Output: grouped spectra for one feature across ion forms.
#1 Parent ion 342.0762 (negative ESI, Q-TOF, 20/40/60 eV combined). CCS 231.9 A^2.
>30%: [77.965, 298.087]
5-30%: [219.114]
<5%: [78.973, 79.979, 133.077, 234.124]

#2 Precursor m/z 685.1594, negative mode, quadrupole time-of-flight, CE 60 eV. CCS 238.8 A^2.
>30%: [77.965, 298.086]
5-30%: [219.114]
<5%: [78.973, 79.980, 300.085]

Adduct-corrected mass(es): 343.0835 from 342.0762 as [M-H]-; 343.0833 from 685.1594 as [2M-H]-.
Formula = C13H17N3O6S
Fragments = from the [2M-H]- precursor, 298.086 C12H16N3O4S-, 219.114 C12H15N2O2-, 78.973 HNO2S-, 77.965 NO2S-
Smiles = COC(C)(C(=O)O)C(=O)Nc1ccc2c(c1)N(S(N)(=O)=O)CC2
Name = 2-methoxy-2-methyl-2-[(1-sulfamoyl-2,3-dihydro-1H-indol-6-yl)carbamoyl]acetic acid
